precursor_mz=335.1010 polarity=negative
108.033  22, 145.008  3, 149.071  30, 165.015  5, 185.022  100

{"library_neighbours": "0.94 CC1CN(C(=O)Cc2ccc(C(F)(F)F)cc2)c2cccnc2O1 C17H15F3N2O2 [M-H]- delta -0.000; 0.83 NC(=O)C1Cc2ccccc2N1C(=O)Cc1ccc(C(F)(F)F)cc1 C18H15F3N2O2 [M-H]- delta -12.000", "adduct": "[M-H]-", "neutral_mass": "336.1086", "candidate_formulas": "C17H15F3N2O2 (-0.9 ppm), C12H18F6N2S (-3.6 ppm), C10H20F4N4S2 (+5.1 ppm), C11H17F5N2O4 (-7.7 ppm), C15H17FN4O2S (+7.9 ppm); 80 CHNOPSFCl formulas within 10 ppm", "formula": "C17H15F3N2O2", "fragments": "185.022 C9H4F3O-; 149.071 C8H9N2O-; 108.033 C5H4N2O-", "smiles": "CC1CN(C(=O)Cc2cccc(C(F)(F)F)c2)c2cccnc2O1", "name": "1-{3-methyl-1H,2H,3H-pyrido[2,3-b][1,4]oxazin-1-yl}-2-[3-(trifluoromethyl)phenyl]ethan-1-one", "instrument": "Bruker timsTOF Pro 2", "collision_energy": "40 eV", "ccs": "177.1"}
